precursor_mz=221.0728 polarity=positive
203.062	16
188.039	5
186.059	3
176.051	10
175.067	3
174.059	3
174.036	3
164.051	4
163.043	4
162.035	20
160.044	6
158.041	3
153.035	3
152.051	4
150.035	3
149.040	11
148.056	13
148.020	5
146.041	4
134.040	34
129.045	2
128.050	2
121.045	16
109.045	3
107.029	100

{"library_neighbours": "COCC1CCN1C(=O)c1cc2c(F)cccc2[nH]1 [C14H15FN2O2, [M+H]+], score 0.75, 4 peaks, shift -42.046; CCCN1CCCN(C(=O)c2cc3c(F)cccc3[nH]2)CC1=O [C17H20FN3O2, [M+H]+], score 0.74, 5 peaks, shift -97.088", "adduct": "[M+H]+", "neutral_mass": "220.0648", "formula": "C11H9FN2O2", "groups": "carboxylic acid, benzene ring, imidazole, aryl fluoride", "smiles": "Cn1cncc1-c1cc(F)ccc1C(=O)O", "instrument": "Orbitrap ID-X", "collision_energy": "NCE 60%"}
